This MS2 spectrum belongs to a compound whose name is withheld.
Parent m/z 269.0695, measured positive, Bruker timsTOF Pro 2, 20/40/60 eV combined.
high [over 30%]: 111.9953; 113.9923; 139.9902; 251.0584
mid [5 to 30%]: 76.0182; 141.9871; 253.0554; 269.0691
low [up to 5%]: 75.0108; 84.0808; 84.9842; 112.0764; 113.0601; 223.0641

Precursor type [M+H]+; M(neutral) = 269.0695 - 1.0073 = 268.0622 Da.
Only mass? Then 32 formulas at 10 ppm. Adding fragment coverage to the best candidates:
C12H13ClN2O3 +2.8 ppm, 78%
C11H13N2O4P +3.5 ppm, 78%
C10H15ClF2N2S +3.6 ppm, 52%
C6H14ClN6O2P +6.7 ppm, 53%
No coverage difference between C12H13ClN2O3 and C11H13N2O4P was observed; formula = C12H13ClN2O3 (+2.8 ppm, RDBE 7).
Formulas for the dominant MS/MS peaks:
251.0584 C12H12ClN2O2+, loss of water (H2O)
139.9902 C6H3ClNO+, loss of C6H11NO2
111.9953 C5H3ClN+, loss of C7H11NO3
76.0182 C5H2N+, loss of C7H12ClNO3
These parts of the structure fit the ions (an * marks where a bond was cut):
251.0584 *C(=O)C1CCCN(C(=O)c2ccc(Cl)cn2)C1
139.9902 *C(=O)c1ccc(Cl)cn1
111.9953 *c1ccc(Cl)cn1
76.0182 *c1ccc(*)nc1
Identified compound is 1-(5-chloropyridine-2-carbonyl)piperidine-3-carboxylic acid; C12H13ClN2O3; O=C(O)C1CCCN(C(=O)c2ccc(Cl)cn2)C1
